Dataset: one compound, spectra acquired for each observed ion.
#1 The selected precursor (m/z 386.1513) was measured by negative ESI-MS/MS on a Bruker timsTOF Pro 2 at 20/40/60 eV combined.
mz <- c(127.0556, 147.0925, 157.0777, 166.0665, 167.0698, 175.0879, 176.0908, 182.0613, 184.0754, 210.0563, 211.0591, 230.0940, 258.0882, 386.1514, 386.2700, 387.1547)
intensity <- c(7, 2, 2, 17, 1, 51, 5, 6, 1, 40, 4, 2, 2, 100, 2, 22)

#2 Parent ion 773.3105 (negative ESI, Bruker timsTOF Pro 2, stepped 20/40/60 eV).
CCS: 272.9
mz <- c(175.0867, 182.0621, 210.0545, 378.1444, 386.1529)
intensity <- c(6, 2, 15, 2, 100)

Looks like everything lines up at 387.1586 from 386.1513 as [M-H]-; 387.1589 from 773.3105 as [2M-H]- neutral.
formula	C23H21N3O3
fragments	from the [M-H]- precursor, 210.0563 C13H8NO2-; 182.0613 C12H8NO-; 175.0879 C10H11N2O-; 166.0665 C12H8N-; 127.0556 C10H7-
smiles	O=C(CNC(=O)c1ccc2ccccc2c1)Nc1cccc(N2CCCC2=O)c1
